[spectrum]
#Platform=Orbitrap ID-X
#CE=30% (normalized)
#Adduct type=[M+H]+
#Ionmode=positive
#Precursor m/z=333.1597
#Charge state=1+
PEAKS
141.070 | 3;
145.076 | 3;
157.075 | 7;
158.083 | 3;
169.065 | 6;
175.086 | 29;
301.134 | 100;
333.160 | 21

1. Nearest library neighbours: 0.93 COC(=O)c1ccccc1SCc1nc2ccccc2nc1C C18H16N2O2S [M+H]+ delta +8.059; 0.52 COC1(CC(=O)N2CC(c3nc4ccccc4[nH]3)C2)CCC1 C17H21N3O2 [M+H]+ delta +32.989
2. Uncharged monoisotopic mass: 332.1525
3. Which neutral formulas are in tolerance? C21H20N2O2 (-0.2 ppm), C15H25ClF4O (-1.8 ppm), C8H19F3N8O3 (-2.4 ppm), C18H21FN2O3 (-3.6 ppm); 24 CHNOPSFCl formulas within 5 ppm
4. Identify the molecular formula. C21H20N2O2
5. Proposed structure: COCc1nc2ccccc2n1CCOc1cccc2ccccc12
